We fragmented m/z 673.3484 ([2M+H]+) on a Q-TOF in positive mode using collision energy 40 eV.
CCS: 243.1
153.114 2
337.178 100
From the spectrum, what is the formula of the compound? C18H20N6O
Annotation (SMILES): CCc1nnc2n1CCN(C(=O)Cc1cnn(-c3ccccc3)c1)C2
Structure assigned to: 1-{3-ethyl-5H,6H,7H,8H-[1,2,4]triazolo[4,3-a]pyrazin-7-yl}-2-(1-phenyl-1H-pyrazol-4-yl)ethan-1-one
